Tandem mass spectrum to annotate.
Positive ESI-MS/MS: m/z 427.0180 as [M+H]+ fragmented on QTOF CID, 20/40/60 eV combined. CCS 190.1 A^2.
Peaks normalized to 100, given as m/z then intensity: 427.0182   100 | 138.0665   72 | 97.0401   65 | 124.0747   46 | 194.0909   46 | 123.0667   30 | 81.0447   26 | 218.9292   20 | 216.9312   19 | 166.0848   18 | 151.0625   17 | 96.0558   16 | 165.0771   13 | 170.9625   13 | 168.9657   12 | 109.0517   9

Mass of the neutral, [M+H]+ basis: 427.0180 - 1.0073 = 426.0107 Da
Allowing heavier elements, C14H15BrN6O3S fits at -0.6 ppm (RDBE 10).
Identify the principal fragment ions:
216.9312 C7H6BrOS+, loss of C7H10N6O2
168.9657 C7H6Br+, loss of C7H10N6O3S
97.0401 C4H5N2O+, loss of C10H11BrN4O2S
96.0558 C4H6N3+, loss of C10H10BrN3O3S
81.0447 C4H5N2+, loss of C10H11BrN4O3S
The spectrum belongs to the C14H15BrN6O3S compound Cc1nc(Cn2nnc(NS(=O)(=O)c3ccc(Br)c(C)c3)c2C)no1.
